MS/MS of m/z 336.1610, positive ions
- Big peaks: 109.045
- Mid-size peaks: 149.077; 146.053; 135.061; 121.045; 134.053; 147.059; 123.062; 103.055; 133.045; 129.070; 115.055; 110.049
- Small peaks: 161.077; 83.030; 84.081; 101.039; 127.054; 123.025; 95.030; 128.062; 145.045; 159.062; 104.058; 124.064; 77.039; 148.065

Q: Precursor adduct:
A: [M+H]+
Q: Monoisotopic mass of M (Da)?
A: 335.1533
Q: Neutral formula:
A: C18H22FNO4
Q: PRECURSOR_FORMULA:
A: C18H23FNO4+
Q: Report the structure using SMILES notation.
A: CC1(C(=O)O)CCN(C(=O)C2(c3cccc(F)c3)CCOCC2)C1
Q: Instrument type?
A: Bruker timsTOF Pro 2
Q: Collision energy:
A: 60 eV
Q: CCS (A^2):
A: 169.4
